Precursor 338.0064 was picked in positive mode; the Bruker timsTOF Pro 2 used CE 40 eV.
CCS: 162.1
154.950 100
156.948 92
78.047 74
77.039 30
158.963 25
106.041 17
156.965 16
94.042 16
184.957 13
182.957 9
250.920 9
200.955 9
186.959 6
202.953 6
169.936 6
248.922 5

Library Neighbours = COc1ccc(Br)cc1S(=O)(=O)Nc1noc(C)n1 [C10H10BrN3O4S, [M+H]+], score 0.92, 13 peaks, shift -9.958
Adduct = [M+H]+
Formula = C11H16BrNO4S
Rdbe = 4
Groups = alcohol, methoxy, sulfonamide, benzene ring, aryl bromide
Smiles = CCC(CO)NS(=O)(=O)c1cc(Br)ccc1OC
